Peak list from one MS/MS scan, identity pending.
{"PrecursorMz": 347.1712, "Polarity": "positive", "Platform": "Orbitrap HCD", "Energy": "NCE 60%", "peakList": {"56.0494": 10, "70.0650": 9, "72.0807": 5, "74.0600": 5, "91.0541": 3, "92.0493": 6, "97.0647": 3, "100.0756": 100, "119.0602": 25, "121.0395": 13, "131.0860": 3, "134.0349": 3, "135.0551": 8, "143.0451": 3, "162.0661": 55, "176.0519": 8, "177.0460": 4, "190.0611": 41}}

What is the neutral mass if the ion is [M+H]+? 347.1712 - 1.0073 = 346.1639 Da.
Even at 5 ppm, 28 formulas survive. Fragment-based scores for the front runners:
C17H22N4O4 -0.5 ppm, 96%
C11H23N8O3P +2.5 ppm, 86%
C10H19FN10O3 +3.9 ppm, 85%
C17H22N4O4 was retained as the molecular formula: -0.5 ppm, RDBE 9, best fragment agreement.
Candidate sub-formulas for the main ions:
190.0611 C9H8N3O2+, loss of C8H15NO2
162.0661 C8H8N3O+, loss of C9H15NO3
121.0395 C6H5N2O+, loss of C11H18N2O3
119.0602 C7H7N2+, loss of C10H16N2O4
100.0756 C5H10NO+, loss of C12H13N3O3; methylene-morpholinium
Structure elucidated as Cn1nc(-c2ccco2)cc1NC(=O)N1CCOC2(CCCOC2)C1; its formula is C17H22N4O4.
Any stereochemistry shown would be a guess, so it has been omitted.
